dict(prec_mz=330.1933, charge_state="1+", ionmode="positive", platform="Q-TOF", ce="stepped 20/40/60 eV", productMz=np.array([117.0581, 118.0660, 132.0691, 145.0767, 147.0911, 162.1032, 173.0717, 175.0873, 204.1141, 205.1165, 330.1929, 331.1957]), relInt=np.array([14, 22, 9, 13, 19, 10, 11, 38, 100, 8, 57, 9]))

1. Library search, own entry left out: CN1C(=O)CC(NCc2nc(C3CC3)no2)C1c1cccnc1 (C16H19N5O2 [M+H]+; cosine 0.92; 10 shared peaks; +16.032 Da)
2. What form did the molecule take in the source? [M+H]+
3. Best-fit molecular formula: C17H23N5O2
4. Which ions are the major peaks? 204.1141 C11H14N3O+, 175.0873 C10H11N2O+, 173.0717 C10H9N2O+, 162.1032 C9H12N3+, 147.0911 C9H11N2+, 145.0767 C9H9N2+, 118.0660 C8H8N+, 117.0581 C8H7N+
5. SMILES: CN1C(=O)CC(NCc2nc(C(C)(C)C)no2)C1c1cccnc1
